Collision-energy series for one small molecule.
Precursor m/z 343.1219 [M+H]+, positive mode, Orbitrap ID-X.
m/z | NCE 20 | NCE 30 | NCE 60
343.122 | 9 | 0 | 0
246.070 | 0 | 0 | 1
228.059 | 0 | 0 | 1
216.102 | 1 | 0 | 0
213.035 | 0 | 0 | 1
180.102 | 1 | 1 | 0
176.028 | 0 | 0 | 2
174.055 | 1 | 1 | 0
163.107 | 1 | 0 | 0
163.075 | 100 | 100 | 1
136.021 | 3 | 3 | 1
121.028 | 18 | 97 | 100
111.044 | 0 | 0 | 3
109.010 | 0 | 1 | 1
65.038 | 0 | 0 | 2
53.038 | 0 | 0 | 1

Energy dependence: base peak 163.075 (C10H11O2+) at low CE -> 121.028 (C7H5O2+) at high CE.
fragments: 163.075 C10H11O2+, 121.028 C7H5O2+
formula: C17H18N4O2S
smiles: n1(-c2ccsc2)cc(CNC(=O)c2ccc(OC(C)C)cc2)nn1
